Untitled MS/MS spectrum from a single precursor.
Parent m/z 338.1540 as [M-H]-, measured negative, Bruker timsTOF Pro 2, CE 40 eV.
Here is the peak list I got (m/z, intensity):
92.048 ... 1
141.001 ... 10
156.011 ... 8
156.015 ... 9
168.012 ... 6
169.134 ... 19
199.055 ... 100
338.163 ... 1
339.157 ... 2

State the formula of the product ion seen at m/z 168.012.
C7H6NO2S-
Neutral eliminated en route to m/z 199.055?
C8H13NO
From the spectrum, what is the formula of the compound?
C16H25N3O3S
Putative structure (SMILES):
CC1CC(C(=O)N(C)Cc2ccccc2S(N)(=O)=O)CCN1C
Q: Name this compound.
(2S,4S)-N,1,2-trimethyl-N-[(2-sulfamoylphenyl)methyl]piperidine-4-carboxamide
